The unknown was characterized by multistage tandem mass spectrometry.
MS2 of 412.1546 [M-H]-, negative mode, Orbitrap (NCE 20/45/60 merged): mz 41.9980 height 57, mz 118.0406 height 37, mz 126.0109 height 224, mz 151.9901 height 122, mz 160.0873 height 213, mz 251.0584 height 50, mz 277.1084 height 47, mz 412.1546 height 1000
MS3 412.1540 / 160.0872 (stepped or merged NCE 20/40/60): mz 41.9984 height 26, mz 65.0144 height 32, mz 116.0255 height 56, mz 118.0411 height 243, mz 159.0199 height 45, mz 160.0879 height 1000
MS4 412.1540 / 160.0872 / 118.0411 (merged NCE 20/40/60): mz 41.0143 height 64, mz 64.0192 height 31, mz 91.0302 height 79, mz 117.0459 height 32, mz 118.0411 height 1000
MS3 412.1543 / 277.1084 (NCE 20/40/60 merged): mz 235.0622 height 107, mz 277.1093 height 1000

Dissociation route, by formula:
C21H23ClN5O2-, minus C12H13ClN2O2 gives C9H10N3-, minus C3H6 gives C6H4N3-
C21H23ClN5O2-, minus C5H10ClNO gives C16H13N4O-
Formula	C21H24ClN5O2
Smiles	C(=O)(Nc1ccc(C(=O)NCC(C)C)c(Cl)c1)c1cnc2c(cnn2C(C)C)c1
